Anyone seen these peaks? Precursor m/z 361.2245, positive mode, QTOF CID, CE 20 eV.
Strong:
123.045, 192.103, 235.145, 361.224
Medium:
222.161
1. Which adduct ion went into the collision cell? [M+H]+
2. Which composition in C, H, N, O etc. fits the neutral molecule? C19H28N4O3
3. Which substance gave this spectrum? N-{1-[(5-butyl-1,2,4-oxadiazol-3-yl)methyl]piperidin-4-yl}-2,5-dimethylfuran-3-carboxamide
4. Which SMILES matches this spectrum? C(c1noc(CCCC)n1)N1CCC(NC(=O)c2cc(C)oc2C)CC1
